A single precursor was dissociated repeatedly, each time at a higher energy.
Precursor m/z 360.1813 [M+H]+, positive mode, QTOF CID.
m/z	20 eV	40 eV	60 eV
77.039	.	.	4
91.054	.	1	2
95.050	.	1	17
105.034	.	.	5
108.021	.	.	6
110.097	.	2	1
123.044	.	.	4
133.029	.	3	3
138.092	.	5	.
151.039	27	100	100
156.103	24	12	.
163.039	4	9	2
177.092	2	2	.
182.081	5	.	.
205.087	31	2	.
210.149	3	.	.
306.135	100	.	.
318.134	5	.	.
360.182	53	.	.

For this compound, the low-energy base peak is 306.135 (C16H20NO5+) and the high-energy base peak is 151.039 (C8H7O3+).
FRAGMENTS: 306.135 C16H20NO5+, 205.087 C12H13O3+, 156.103 C8H14NO2+, 151.039 C8H7O3+, 95.050 C6H7O+
FORMULA: C20H25NO5
SMILES: COc1ccc(C(=O)N2CC(C(=O)O)C(C3CC3)C2)c(OCC2CC2)c1
